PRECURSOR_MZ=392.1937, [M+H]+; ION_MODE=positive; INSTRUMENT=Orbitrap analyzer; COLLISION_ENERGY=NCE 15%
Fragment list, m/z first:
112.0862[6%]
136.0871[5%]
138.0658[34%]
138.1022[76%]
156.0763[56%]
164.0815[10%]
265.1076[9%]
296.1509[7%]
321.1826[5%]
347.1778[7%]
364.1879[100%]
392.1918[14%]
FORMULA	C19H21N9O
SMILES	c1ccc(-c2n[nH]c(C3CC3)n2)cc1NC(=O)C1=C(C)N(C)c2nnnn2C1C
